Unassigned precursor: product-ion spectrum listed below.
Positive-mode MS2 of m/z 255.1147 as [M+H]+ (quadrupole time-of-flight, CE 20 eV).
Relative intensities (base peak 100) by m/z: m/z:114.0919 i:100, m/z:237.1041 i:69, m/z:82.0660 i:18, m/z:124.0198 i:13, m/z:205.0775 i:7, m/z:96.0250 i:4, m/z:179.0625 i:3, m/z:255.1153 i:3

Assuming [M+H]+, subtracting the adduct gives 255.1147 - 1.0073 = 254.1074 Da for the neutral.
Q: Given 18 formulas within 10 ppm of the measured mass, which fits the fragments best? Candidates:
C12H15FN2O3 +3.0 ppm, 97%
C6H16FN6O2P +7.0 ppm, 92%
C15H14N2O2 +7.5 ppm, 89%
The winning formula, C12H15FN2O3, shows a +3.0 ppm deviation and RDBE 6.
Consistent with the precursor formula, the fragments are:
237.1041 C12H14FN2O2+, loss of water (H2O)
205.0775 C11H10FN2O+, loss of CH6O2
179.0625 C9H8FN2O+, loss of C3H8O2
124.0198 C6H3FNO+, loss of C6H13NO2
114.0919 C6H12NO+, loss of C6H4FNO2
96.0250 C5H3FN+, loss of C7H13NO3
82.0660 C5H8N+, loss of C7H8FNO3
Interpreted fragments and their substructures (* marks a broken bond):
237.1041 *CC1CC(OC)CN1C(=O)c1ccc(F)cn1
205.0775 *CC1CC(*)CN1C(=O)c1ccc(F)cn1
124.0198 *C(=O)c1ccc(F)cn1
114.0919 *CC1CC(OC)CN1*
Annotated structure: [(2S,4S)-1-(5-fluoropyridine-2-carbonyl)-4-methoxypyrrolidin-2-yl]methanol (C12H15FN2O3), C(O)C1CC(OC)CN1C(=O)c1ccc(F)cn1
